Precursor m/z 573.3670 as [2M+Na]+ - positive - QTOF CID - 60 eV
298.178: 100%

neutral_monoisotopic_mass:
275.1885
Which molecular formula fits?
C17H25NO2
